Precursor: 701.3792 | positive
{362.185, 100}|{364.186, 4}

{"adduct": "[2M+Na]+", "neutral_mass": "339.1947", "formula": "C20H25N3O2", "fragments": "362.185 C20H25N3NaO2+", "instrument": "Bruker timsTOF Pro 2", "collision_energy": "40 eV", "ccs": "268.5"}
